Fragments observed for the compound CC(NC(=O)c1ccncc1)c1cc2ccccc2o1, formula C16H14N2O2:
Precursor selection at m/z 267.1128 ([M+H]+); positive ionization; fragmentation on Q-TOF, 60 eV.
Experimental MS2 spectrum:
80.050 | 999 = C5H6N+; 115.055 | 440 = C9H7+; 91.054 | 268 = C7H7+
95.061 | 267 = C5H7N2+; 123.056 | 203 = C6H7N2O+; 78.034 | 174 = C5H4N+
117.070 | 142 = C9H9+; 96.045 | 84; 145.065 | 63 = C10H9O+
127.055 | 56 = C10H7+; 144.056 | 22 = C10H8O+
